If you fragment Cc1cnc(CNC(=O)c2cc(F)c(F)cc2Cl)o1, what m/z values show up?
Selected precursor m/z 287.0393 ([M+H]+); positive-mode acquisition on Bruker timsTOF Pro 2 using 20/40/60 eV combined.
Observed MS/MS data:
big peaks [above 30% of base peak]: [96.045 [C5H6NO+] 146.981 [C6H2ClF2+] 174.976 [C7H2ClF2O+]]
mid-size peaks [5-30%]: [96.984 112.012 [C6H2F2+] 174.988 287.040 [C12H10ClF2N2O2+]]
Ion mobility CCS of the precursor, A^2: 158.8
